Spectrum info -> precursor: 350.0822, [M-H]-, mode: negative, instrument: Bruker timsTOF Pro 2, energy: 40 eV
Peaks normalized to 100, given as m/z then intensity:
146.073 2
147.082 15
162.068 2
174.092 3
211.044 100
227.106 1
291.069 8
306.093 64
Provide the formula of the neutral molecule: C15H17N3O5S
Which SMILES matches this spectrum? Cn1ncc(NS(=O)(=O)c2ccc3c(c2)CC(C)(C)O3)c1C(=O)O
